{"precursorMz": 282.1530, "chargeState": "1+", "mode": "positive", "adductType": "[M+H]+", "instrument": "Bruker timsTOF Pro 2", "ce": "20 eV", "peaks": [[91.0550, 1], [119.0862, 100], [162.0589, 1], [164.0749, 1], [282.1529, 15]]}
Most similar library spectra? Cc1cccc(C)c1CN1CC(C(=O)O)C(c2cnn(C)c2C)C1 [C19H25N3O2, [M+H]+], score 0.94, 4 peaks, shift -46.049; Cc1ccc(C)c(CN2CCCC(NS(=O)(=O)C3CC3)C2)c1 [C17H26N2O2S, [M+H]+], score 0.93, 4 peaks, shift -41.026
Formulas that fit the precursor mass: C8H23N7S2 (+0.3 ppm), C12H24FNO3S (-1.3 ppm), C15H23NO2S (+2.8 ppm), C12H27NO2S2 (-9.2 ppm); 12 CHNOPSFCl formulas within 10 ppm
Which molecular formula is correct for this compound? C15H23NO2S
Predicted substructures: sulfone; tertiary amine; benzene ring; piperidine
Any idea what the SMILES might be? Cc1ccc(CN2CCCC(S(C)(=O)=O)C2)cc1C
